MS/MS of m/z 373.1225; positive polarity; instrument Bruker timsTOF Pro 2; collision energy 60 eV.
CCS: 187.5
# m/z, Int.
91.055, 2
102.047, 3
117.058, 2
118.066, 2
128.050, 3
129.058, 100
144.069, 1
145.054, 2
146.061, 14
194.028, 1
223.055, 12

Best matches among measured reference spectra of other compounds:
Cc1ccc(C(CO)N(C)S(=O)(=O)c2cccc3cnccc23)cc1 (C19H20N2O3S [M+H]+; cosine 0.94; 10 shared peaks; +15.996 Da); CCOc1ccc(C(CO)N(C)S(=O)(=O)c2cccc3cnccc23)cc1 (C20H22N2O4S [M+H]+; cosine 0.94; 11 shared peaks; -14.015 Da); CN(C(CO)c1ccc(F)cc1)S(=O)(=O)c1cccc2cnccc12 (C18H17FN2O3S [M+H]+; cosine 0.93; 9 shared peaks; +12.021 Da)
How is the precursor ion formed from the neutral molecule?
[M+H]+
What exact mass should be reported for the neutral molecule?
372.1144
Deduce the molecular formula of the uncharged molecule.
C19H20N2O4S
Which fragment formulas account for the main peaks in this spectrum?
146.061 C9H8NO+; 129.058 C9H7N+; 102.047 C8H6+
Total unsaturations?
11
Top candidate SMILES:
COc1ccc(C(CO)N(C)S(=O)(=O)c2cccc3cnccc23)cc1
